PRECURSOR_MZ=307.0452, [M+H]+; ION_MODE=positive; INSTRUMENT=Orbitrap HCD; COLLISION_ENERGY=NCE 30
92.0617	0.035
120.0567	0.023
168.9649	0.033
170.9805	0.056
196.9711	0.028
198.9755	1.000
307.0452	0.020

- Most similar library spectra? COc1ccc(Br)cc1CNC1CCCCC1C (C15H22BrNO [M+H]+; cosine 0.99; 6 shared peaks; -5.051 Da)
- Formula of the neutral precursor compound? C14H15BrN2O
- Structure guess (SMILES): COc1ccc(Br)cc1CNCc1ccccn1
- Proper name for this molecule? 1-(5-bromo-2-methoxyphenyl)-N-(pyridin-2-ylmethyl)methanamine
